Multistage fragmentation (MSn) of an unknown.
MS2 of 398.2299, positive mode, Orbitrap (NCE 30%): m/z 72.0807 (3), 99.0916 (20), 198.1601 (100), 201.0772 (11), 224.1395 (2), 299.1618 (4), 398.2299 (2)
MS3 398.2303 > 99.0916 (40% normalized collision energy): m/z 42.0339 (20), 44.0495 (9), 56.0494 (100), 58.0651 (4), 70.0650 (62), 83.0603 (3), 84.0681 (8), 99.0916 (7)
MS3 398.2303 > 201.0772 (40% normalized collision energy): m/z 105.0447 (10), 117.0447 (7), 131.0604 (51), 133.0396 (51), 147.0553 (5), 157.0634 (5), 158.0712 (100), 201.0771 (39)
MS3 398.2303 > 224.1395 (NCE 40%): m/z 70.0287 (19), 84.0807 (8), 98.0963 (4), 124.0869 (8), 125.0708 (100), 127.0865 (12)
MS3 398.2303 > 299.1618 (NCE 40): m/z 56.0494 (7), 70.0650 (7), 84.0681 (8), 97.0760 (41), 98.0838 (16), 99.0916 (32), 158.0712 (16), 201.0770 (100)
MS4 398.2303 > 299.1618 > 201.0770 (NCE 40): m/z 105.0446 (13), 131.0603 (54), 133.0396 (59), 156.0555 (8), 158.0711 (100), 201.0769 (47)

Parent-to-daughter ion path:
C20H28N7O2+ -(C15H17N5O2)-> C5H11N2+
C20H28N7O2+ -(C10H19N3O)-> C10H9N4O+
C20H28N7O2+ -(C9H10N4)-> C11H18N3O2+
C20H28N7O2+ -(C5H9NO)-> C15H19N6O+ -(C5H10N2)-> C10H9N4O+
- Give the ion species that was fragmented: [M+H]+
- Anyone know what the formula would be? C20H27N7O2
- Structure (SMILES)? O=C(CN1CCN(C(=O)NCc2cccnc2-n2ccnc2)CC1)N1CCCC1
